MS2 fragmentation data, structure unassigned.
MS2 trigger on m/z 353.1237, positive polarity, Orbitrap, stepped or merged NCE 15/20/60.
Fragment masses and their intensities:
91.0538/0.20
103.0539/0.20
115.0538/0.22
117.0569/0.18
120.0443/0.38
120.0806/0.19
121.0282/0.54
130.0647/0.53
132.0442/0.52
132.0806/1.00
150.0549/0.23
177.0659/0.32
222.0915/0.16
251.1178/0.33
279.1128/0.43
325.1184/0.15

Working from [M+H]+: M = 353.1237 - 1.0073 = 352.1164 Da.
Q: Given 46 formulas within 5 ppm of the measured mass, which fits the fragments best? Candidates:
C14H20F3N2O3P +0.2 ppm, 92%
C13H17ClN8O2 +0.4 ppm, 100%
C12H17N8O3P +0.9 ppm, 92%
C18H16N4O4 -2.1 ppm, 100%
C11H16N10O2S -4.0 ppm, 91%
Parsimony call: C18H16N4O4 (-2.1 ppm, RDBE 13) beats C13H17ClN8O2, which covers the fragments equally but needs more heteroatom kinds.
Major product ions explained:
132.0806 C9H10N+, loss of C9H7N3O4
130.0647 C9H8N+, loss of C9H9N3O4
120.0806 C8H10N+, loss of C10H7N3O4; phenylalanine immonium
117.0569 C8H7N+, loss of C10H10N3O4
115.0538 C9H7+, loss of C9H10N4O4
103.0539 C8H7+, loss of C10H10N4O4
91.0538 C7H7+, loss of C11H10N4O4; benzyl/tropylium
Product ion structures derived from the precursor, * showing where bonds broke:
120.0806 *NC(*)Cc1ccccc1
117.0569 *NC(*)Cc1ccccc1
103.0539 *C(*)Cc1ccccc1
91.0538 *Cc1ccccc1
Solution: (2S)-2-[[2-(4-oxo-1,2,3-benzotriazin-3-yl)acetyl]amino]-3-phenylpropanoic acid (C18H16N4O4), SMILES O=C(Cn1nnc2ccccc2c1=O)NC(Cc1ccccc1)C(=O)O.
